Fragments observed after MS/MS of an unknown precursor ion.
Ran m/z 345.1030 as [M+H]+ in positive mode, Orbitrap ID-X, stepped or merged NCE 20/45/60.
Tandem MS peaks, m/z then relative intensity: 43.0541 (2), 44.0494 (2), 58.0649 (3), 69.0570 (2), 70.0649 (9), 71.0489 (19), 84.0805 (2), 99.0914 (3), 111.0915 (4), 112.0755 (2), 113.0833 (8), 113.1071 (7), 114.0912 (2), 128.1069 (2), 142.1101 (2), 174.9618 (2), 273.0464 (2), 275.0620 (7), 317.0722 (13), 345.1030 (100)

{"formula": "C15H21ClN2O3S", "groups": "tertiary amine, sulfonamide, benzene ring, aryl chloride", "smiles": "O=S(=O)(c1cccc(Cl)c1)N1CCCN(C2CCOC2)CC1"}
